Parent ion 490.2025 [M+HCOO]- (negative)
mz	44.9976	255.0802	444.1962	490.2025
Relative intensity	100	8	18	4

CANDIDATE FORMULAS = C23H28F5NO2 (+0.6 ppm), C23H31N3O4S (+1.7 ppm), C20H35ClF3NO2S (+3.1 ppm), C18H38Cl2N3O3P (+3.4 ppm), C15H27F4N7O4 (-4.0 ppm); 70 CHNOPSFCl formulas within 5 ppm
FORMULA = C23H31N3O4S
FRAGMENTS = 444.1962 C23H30N3O4S-; 255.0802 C11H15N2O3S-
NEUTRAL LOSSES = CH2O2 (formic acid from the adduct) to 444.1962
GROUPS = amide; methoxy; aniline nitrogen; sulfonamide; benzene ring; piperazine
SMILES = c1cccc(CCCC(=O)NCCS(=O)(=O)N2CCN(c3ccccc3OC)CC2)c1
INSTRUMENT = Orbitrap ID-X
COLLISION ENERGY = NCE 15%
